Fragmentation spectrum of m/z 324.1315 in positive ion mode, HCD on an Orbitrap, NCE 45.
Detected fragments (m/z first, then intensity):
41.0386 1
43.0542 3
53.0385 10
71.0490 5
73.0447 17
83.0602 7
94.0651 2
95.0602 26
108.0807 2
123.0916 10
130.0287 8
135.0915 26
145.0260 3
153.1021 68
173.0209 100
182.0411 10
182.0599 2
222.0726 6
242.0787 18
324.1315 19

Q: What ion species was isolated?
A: [M+H]+
Q: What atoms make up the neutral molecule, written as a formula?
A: C16H16F3N3O
Q: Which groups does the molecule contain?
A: amide; benzene ring; pyrazole; trifluoromethyl
Q: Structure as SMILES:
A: Cc1cnn(CC2CN(C(=O)c3ccccc3C(F)(F)F)C2)c1
Q: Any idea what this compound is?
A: 4-methyl-1-({1-[2-(trifluoromethyl)benzoyl]azetidin-3-yl}methyl)-1H-pyrazole
